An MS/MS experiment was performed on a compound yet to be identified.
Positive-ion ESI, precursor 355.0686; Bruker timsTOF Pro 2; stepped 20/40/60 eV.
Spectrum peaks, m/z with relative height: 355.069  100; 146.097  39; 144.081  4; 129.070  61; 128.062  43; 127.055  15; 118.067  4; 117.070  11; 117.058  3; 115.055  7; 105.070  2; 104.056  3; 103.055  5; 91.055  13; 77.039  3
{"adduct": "[M+H]+", "formula": "C16H16ClFN2O2S", "smiles": "O=S(=O)(NC1CNCC1c1ccccc1)c1cc(F)cc(Cl)c1", "name": "rac-3-chloro-5-fluoro-N-[(3R,4S)-4-phenylpyrrolidin-3-yl]benzene-1-sulfonamide"}
